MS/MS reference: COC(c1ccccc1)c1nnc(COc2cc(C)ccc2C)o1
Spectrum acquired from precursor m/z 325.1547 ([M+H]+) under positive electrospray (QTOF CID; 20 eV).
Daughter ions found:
m/z 121.0637 | 100; 172.0644 | 52; 228.0916 | 10.
Collision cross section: 260.1
